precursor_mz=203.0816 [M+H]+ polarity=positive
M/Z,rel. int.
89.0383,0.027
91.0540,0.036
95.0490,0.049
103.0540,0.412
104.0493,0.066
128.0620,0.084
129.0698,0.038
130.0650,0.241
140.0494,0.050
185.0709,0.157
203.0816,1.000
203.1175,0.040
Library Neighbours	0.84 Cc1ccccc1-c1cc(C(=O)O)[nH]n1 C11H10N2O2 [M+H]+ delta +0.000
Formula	C11H10N2O2
Groups	carboxylic acid, benzene ring, pyrazole
Smiles	Cc1c(-c2ccccc2)n[nH]c1C(=O)O
Instrument	Orbitrap ID-X
Collision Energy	merged NCE 20/30/45/60
